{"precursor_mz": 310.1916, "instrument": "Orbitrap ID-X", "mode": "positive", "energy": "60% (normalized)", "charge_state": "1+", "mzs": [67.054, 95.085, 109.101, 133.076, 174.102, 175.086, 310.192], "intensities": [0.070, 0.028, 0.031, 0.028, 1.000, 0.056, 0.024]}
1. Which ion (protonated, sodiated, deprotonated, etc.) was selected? [M+H]+
2. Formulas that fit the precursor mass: C11H25ClFN7 (-0.2 ppm), C19H23N3O (+0.7 ppm), C9H21F2N9O (+2.0 ppm), C16H24FN3O2 (-3.0 ppm), C14H23F4N3 (+4.9 ppm); 7 CHNOPSFCl formulas within 5 ppm
3. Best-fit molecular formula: C19H23N3O
4. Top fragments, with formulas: 174.102 C10H12N3+, 109.101 C8H13+, 67.054 C5H7+
5. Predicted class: Benzodiazines
6. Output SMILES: Cc1nc2ccc(NC(=O)CC3CC4CCC3C4)cc2nc1C
